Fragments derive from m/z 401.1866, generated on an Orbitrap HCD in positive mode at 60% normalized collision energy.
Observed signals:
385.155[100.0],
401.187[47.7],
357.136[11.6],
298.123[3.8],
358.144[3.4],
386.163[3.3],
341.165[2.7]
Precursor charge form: [M]+. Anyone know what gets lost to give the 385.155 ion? CH4. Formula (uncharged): C25H25N2O3+. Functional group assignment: ester, methoxy, aniline nitrogen, benzene ring. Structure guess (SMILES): COC(=O)c1ccccc1-c1c2ccc(=[N+](C)C)cc-2oc2cc(N(C)C)ccc12. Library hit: TMRM.
